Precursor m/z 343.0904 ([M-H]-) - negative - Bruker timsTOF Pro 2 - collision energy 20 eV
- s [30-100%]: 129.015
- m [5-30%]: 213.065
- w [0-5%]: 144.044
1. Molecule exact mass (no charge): 344.0972
2. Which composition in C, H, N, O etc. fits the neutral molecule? C18H14F2N2O3
3. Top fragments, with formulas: 213.065 C12H9N2O2-, 129.015 C6H3F2O-
4. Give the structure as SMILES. O=C(NCCOc1ccc(F)c(F)c1)c1cc2ccccc2c(=O)[nH]1
